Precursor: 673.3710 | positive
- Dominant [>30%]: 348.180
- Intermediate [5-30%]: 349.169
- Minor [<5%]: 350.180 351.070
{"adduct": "[2M+Na]+", "neutral_mass": "325.1903", "formula": "C18H23N5O", "rdbe": "10", "instrument": "Bruker timsTOF Pro 2", "collision_energy": "60 eV", "ccs": "272.0"}
